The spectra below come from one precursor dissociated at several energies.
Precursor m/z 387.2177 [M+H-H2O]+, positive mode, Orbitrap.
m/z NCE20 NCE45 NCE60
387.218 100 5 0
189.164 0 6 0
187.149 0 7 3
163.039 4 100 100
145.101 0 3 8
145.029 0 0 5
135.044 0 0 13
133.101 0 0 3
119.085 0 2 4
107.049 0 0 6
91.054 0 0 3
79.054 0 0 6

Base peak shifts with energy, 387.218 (C23H31O5+) first, then 163.039 (C9H7O3+) at the top of the ramp.
Determine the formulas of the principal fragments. 163.039 C9H7O3+, 135.044 C8H7O2+. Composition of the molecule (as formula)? C23H32O6. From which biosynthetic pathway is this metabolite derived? Terpenoids / Sesquiterpenoids. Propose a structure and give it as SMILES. CC=CC=CC=CC(=O)OC1C=C(CO)C(O)(C(=O)O)C2(C)CCCC(C)(C)C12. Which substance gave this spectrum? Ustusoic acid A. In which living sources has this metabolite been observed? Aspergillus ustus.
